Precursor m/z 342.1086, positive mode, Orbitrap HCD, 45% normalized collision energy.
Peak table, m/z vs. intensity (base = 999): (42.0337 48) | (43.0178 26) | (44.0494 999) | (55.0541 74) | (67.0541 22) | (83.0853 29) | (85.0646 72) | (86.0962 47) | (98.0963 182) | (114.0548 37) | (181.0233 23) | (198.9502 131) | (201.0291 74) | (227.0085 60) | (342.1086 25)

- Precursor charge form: [M+H]+
- Which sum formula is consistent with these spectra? C15H17F2N3O2S
- Resolved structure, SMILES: CN(CC1(C)COC1)C(=O)Nc1cccc2nc(C(F)F)sc12
